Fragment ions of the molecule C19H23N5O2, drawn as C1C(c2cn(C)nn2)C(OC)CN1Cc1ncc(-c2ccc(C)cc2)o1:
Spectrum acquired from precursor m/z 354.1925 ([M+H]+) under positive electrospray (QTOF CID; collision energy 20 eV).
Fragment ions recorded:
172.0764 100
354.1927 72
195.1246 31
117.0704 8
126.0920 2
Ion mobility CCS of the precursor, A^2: 190.9
